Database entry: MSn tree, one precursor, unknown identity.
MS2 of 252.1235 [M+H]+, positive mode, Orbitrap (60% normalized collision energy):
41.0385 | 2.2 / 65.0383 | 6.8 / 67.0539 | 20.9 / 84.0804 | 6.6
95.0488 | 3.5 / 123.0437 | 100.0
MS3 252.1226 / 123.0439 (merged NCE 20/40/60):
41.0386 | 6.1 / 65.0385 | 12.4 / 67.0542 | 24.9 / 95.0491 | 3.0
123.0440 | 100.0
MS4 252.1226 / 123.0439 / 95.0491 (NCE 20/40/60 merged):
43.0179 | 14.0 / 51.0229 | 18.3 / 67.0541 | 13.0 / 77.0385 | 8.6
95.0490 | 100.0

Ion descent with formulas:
C13H18NO4+, minus C6H11NO2 gives C7H7O2+, minus CO gives C6H7O+
1. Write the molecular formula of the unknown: C13H17NO4
2. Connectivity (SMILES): Cc1cc(C)c(C(=O)N2CCCCC2C(=O)O)o1
